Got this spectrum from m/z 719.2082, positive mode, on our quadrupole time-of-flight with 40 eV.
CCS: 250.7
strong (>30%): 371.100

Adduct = [2M+Na]+
Neutral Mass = 348.1097
Formula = C15H16F4N2O3
